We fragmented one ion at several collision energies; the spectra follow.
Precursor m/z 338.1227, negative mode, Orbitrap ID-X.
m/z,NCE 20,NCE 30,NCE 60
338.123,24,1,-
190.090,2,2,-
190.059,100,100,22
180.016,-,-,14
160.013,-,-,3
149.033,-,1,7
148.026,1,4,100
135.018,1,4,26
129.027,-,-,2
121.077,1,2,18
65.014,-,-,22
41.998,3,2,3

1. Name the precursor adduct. [M-H]-
2. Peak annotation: 190.059 C7H7F3N3-, 135.018 C4H2F3N2-, 121.077 C7H9N2-, 65.014 C3HN2-
3. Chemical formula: C15H16F3N5O
4. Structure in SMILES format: Cc1cc(NC(=O)N2CCn3nc(C(F)(F)F)cc3C2)cc(C)n1
